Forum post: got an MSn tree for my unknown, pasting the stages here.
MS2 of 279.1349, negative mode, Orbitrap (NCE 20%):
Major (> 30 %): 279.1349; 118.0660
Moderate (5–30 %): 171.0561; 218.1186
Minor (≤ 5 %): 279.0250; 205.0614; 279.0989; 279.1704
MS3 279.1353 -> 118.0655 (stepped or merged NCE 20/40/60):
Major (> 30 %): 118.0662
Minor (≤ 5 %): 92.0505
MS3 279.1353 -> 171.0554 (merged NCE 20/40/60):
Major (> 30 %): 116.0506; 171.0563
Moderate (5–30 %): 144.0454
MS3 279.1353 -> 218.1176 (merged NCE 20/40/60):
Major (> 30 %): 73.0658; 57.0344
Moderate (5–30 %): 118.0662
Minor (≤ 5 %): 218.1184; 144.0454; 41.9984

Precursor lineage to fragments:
C14H19N2O4- -(C6H11NO4)-> C8H8N-
C14H19N2O4- -(C4H12O3)-> C10H7N2O-
C14H19N2O4- -(CH3NO2)-> C13H16NO2-
ADDUCT	[M-H]-
FORMULA	C14H20N2O4
SMILES	CC(C)(C)OC(=O)Nc1ccc(C(N)CC(=O)O)cc1
